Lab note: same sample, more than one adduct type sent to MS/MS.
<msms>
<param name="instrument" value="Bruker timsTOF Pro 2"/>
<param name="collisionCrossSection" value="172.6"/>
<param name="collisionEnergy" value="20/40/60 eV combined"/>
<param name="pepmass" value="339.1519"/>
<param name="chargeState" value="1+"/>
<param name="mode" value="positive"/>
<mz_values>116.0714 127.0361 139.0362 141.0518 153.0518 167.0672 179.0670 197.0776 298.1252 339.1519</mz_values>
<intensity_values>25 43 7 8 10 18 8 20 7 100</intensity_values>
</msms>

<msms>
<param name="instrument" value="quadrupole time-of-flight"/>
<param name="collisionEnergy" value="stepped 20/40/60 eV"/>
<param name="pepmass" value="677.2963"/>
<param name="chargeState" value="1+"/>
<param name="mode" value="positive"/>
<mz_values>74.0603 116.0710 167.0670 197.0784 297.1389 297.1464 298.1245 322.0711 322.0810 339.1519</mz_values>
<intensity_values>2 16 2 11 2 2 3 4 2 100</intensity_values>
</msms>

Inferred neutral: 338.1446 from 339.1519 as [M+H]+, 338.1445 from 677.2963 as [2M+H]+
FORMULA	C17H20F2N2O3
FRAGMENTS	from the [M+H]+ precursor, 197.0776 C11H11F2O+; 167.0672 C10H9F2+; 153.0518 C9H7F2+; 141.0518 C8H7F2+; 127.0361 C7H5F2+
SMILES	CC(=O)N1CC(NC(=O)C2(c3ccc(F)cc3F)CCOCC2)C1
